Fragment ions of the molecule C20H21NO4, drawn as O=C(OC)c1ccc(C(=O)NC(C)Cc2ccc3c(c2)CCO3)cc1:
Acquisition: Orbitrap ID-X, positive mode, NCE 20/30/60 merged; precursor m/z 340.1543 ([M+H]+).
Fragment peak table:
<Mz>105.0696 120.0567 133.0646 161.0959 163.0389 340.1536</Mz>
<y>5 3 67 100 5 4</y>
<annotation>"C8H9+" "C8H8O+" "C9H9O+" "C11H13O+" "C9H7O3+" "C20H22NO4+"</annotation>
